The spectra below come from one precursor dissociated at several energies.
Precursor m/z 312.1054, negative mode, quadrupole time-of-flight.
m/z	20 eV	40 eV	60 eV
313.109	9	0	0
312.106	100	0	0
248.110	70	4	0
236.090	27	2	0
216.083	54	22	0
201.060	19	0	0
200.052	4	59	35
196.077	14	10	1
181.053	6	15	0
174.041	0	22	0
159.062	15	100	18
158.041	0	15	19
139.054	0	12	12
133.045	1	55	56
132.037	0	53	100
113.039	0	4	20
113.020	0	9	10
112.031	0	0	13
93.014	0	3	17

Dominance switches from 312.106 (C15H16F2NO4-) to 132.037 (C9H5F-) across the collision energy range.
Adduct	[M-H]-
Fragments	236.090 C13H12F2NO-, 216.083 C13H11FNO-, 201.060 C12H8FNO-, 200.052 C12H7FNO-, 133.045 C9H6F-, 132.037 C9H5F-, 113.039 C9H5-, 112.031 C9H4-
Formula	C15H17F2NO4
Smiles	COCCN(CC(=O)O)C(=O)C1CC1c1c(F)cccc1F
Name	2-{1-[2-(2,6-difluorophenyl)cyclopropyl]-N-(2-methoxyethyl)formamido}acetic acid
